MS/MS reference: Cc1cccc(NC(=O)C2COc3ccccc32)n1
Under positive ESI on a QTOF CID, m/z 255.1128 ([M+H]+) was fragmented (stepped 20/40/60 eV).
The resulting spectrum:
strong (>30%): 91.055 255.114 119.050 109.077 92.050
medium (5-30%): 121.077 65.039 119.061
